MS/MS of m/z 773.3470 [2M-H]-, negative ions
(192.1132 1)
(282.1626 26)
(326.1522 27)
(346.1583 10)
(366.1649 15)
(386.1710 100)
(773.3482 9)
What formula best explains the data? C18H24F3N3O3. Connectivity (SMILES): Cc1nn(CC(F)(F)F)c(C)c1C(C)C(=O)NC1CC2CC(C(=O)O)CC21. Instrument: Bruker timsTOF Pro 2. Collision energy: 20/40/60 eV combined. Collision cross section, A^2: 262.8.
